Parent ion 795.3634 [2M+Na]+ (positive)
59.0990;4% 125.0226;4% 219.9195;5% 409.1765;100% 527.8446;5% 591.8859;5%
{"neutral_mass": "386.1873", "formula": "C21H27ClN4O", "precursor_ion": "C42H54Cl2N8NaO2+", "fragments": "409.1765 C21H27ClN4NaO+", "smiles": "C12CCC(CC(NC(=O)c3cn(C(C)(C)C)nc3-c3ccccc3Cl)C1)N2", "name": "N-{8-azabicyclo[3.2.1]octan-3-yl}-1-tert-butyl-3-(2-chlorophenyl)-1H-pyrazole-4-carboxamide", "instrument": "Bruker timsTOF Pro 2", "collision_energy": "20/40/60 eV combined", "ccs": "288.5"}
